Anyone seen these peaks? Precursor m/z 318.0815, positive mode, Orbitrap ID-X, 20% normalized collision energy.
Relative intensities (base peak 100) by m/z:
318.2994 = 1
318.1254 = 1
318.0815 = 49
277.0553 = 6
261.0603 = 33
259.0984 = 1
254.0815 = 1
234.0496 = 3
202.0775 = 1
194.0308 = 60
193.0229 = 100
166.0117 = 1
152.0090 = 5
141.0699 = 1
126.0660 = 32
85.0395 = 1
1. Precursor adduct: [M+H]+
2. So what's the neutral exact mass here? 317.0747
3. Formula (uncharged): C14H12FN5OS
4. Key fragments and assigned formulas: 194.0308 C9H7FN2S+; 193.0229 C9H6FN2S+; 126.0660 C5H8N3O+
5. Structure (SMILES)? CC(=NNc1nc(-c2ccc(F)cc2)cs1)c1nonc1C
